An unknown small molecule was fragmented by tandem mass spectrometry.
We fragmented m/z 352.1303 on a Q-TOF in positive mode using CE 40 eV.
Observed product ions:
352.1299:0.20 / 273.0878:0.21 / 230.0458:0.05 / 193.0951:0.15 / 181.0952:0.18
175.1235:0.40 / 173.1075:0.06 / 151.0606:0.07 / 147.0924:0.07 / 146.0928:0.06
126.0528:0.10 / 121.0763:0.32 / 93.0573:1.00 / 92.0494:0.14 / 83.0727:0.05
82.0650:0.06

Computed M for [M+H]+: 352.1303 - 1.0073 = 351.1230
formula_candidates=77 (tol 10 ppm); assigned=C14H20F3N3O2S; error=+0.5 ppm; rdbe=5
Annotated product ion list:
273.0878 C9H16F3N2O2S+, loss of C5H5N
181.0952 C7H12F3N2+, loss of C7H9NO2S
175.1235 C11H15N2+, loss of C3H6F3NO2S
121.0763 C7H9N2+, loss of C7H12F3NO2S
93.0573 C6H7N+, loss of C8H14F3N2O2S
Portions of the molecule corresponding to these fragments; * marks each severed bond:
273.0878 *CN1CCC(N(CC(F)(F)F)S(C)(=O)=O)CC1
181.0952 *N1CCC(N(*)CC(F)(F)F)CC1
175.1235 *C1CCN(Cc2ccccn2)CC1
93.0573 *Cc1ccccn1
Assigned: N-{1-[(pyridin-2-yl)methyl]piperidin-4-yl}-N-(2,2,2-trifluoroethyl)methanesulfonamide / C14H20F3N3O2S / CS(=O)(=O)N(CC(F)(F)F)C1CCN(Cc2ccccn2)CC1
